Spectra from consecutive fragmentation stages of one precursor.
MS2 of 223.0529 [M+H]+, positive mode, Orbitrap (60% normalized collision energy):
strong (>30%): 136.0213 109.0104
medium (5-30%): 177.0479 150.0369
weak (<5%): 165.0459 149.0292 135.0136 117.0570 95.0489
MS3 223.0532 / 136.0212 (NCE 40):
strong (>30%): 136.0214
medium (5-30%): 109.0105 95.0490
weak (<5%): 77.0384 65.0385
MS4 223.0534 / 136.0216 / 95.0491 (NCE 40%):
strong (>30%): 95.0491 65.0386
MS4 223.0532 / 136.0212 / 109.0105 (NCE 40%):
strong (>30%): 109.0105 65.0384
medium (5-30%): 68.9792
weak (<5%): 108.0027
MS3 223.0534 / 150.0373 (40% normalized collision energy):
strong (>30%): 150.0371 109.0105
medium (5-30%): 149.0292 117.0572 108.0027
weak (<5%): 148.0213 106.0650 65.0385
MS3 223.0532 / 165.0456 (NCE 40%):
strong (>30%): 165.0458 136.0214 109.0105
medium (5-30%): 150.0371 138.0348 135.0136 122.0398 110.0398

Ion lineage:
C10H11N2O2S+, minus C3H5NO2 gives C7H6NS+, minus CHN gives C6H5S+
- Formula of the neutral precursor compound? C10H10N2O2S
- Structure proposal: CN(CC(=O)O)c1nc2ccccc2s1
